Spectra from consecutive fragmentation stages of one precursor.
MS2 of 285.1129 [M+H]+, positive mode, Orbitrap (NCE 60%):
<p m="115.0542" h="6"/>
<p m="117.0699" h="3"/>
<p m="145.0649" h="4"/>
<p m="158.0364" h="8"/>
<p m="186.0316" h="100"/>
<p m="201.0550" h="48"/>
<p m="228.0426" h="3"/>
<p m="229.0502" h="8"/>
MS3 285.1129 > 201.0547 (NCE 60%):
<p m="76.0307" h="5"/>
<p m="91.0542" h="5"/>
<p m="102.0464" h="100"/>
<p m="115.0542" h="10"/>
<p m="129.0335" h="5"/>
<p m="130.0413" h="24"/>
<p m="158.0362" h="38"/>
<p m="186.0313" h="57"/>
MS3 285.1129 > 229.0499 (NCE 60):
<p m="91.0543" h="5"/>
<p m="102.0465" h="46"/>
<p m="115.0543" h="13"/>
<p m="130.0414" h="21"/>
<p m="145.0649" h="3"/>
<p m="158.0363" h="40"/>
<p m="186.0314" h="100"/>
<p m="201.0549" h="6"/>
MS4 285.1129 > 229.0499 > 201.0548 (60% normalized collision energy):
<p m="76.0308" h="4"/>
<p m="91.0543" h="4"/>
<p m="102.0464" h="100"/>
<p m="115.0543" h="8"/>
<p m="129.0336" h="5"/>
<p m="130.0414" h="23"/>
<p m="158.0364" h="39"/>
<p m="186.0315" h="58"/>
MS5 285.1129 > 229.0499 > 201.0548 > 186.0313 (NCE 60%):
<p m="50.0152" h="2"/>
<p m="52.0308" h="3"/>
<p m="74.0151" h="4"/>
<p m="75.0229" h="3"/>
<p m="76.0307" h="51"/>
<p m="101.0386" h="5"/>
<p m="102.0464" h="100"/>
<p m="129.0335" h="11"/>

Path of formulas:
C17H17O4+ -(C5H8O)-> C12H9O3+
C17H17O4+ -(C4H8)-> C13H9O4+ -(CO)-> C12H9O3+ -(CH3)-> C11H6O3+
Question: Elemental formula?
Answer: C17H16O4
Question: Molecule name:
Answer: Swietenocoumarin B
Question: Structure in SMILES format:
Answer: COc1c2ccoc2c(CC=C(C)C)c2oc(=O)ccc12
Question: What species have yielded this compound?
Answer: Dorstenia gigas, Chloroxylon faho
